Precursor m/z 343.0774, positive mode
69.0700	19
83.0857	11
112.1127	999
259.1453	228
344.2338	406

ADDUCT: [M+H]+
NEUTRAL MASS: 342.0695
CANDIDATE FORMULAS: C14H13ClF2N4O2 (+1.8 ppm), C10H11F5N6S (+4.4 ppm), C6H18Cl2F2N8S (-5.6 ppm), C10H14N8O2S2 (+5.9 ppm), C13H14F4O6 (-7.4 ppm); 112 CHNOPSFCl formulas within 10 ppm
FORMULA: C14H13ClF2N4O2
PRECURSOR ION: C14H14ClF2N4O2+
NAME: 1-(4-chloro-2,5-difluorobenzoyl)-3-[(1H-1,2,3-triazol-1-yl)methyl]pyrrolidin-3-ol
SMILES: O=C(c1cc(F)c(Cl)cc1F)N1CCC(O)(Cn2ccnn2)C1
INSTRUMENT: Bruker timsTOF Pro 2
COLLISION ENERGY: stepped 20/40/60 eV
CCS: 194.8
